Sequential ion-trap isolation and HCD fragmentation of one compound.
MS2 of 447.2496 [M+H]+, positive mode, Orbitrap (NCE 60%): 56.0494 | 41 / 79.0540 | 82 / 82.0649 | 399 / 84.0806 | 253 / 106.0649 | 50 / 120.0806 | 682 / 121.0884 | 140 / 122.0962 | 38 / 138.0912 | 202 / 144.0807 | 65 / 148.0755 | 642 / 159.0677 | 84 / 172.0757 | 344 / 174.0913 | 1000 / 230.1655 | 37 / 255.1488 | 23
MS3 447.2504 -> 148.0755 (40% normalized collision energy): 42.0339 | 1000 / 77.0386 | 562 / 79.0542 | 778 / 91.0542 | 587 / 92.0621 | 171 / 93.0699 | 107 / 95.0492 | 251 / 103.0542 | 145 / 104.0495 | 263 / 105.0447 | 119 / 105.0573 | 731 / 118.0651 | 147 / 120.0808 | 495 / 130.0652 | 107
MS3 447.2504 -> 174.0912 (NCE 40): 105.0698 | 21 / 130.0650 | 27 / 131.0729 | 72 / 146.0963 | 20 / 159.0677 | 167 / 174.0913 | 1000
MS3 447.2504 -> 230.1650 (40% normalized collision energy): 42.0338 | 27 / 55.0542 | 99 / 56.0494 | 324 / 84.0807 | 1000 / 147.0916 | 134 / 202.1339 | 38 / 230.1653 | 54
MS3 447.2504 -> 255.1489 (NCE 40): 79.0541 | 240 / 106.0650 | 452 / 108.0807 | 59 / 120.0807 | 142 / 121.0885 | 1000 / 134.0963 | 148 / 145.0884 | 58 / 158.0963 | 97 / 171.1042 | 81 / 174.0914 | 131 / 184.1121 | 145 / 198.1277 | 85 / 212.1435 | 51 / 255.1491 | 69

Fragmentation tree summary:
C25H31N6O2+ -(C16H21N5O)-> C9H10NO+
C25H31N6O2+ -(C14H19N5O)-> C11H12NO+
C25H31N6O2+ -(C11H11N3O2)-> C14H20N3+
1. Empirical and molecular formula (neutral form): C25H30N6O2
2. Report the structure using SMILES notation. Cc1ccc(-n2cc(C(=O)N3CCC(NC(=O)c4cccc(N(C)C)c4)CC3)nn2)cc1C
